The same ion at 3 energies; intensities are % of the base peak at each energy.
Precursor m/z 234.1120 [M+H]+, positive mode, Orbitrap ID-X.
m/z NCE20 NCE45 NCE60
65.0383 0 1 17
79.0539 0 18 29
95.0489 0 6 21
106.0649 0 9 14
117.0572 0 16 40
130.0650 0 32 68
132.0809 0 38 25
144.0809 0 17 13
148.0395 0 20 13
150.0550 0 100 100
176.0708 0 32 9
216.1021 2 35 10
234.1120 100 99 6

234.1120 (C13H16NO3+) dominates at low energy and 150.0550 (C8H8NO2+) at high energy.
Anyone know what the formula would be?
C13H15NO3
Propose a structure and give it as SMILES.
C1C2CCC(CN1c1ccc(C(=O)O)cc1)O2
